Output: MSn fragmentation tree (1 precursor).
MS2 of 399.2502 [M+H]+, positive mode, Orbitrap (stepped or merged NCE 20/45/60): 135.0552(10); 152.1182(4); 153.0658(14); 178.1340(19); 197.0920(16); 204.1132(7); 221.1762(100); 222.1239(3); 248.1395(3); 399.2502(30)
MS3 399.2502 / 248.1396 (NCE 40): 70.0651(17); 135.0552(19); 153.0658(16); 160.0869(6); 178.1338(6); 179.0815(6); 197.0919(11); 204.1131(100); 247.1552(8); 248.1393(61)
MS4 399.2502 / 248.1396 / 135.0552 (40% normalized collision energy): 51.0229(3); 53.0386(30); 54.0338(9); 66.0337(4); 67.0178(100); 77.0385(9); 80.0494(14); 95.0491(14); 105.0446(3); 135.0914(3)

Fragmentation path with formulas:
C21H31N6O2+, minus C8H13N3 gives C13H18N3O2+, minus C6H11NO gives C7H7N2O+
- Proposed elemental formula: C21H30N6O2
- SMILES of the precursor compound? Cc1cc(N2CCN(C(=O)c3n[nH]c4c3CC(C)OC4C)CC2)nc(C(C)C)n1
